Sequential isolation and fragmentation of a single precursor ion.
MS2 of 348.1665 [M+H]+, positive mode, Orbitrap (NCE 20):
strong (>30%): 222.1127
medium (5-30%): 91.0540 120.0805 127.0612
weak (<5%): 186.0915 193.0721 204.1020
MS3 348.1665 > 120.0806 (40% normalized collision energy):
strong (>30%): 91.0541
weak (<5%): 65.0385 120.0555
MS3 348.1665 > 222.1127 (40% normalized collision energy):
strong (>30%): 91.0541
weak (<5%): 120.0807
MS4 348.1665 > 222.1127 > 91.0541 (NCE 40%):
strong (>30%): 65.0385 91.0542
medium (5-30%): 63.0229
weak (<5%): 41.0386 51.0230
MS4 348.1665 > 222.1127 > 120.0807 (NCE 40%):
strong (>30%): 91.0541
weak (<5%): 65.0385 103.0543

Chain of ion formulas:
C16H22N5O4+ -(C8H12N4O4)-> C8H10N+
C16H22N5O4+ -(C4H6N4O)-> C12H16NO3+ -(C5H9NO3)-> C7H7+
C16H22N5O4+ -(C4H6N4O)-> C12H16NO3+ -(C4H6O3)-> C8H10N+
FORMULA: C16H21N5O4
SMILES: NC(=O)c1ncn(C2OC(CNCc3ccccc3)C(O)C2O)c1N
